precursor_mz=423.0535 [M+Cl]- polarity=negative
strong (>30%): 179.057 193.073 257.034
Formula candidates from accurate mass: C17H16N4O5S (-0.1 ppm), C12H22ClF5N2S2 (+2.0 ppm), C12H17ClN8O3S (+2.1 ppm), C12H19F3N4O3S2 (-2.5 ppm), C16H21ClN2O5S (-4.8 ppm); 96 CHNOPSFCl formulas within 5 ppm
Composition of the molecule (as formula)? C17H16N4O5S
Annotated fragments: 193.073 C8H9N4O2-, 179.057 C7H7N4O2-
What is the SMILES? Cn1c(=O)c2c(nc(S(C)(=O)=O)n2C)n(CC#Cc2cccc(O)c2)c1=O
Instrument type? Orbitrap ID-X
CE: 60% (normalized)
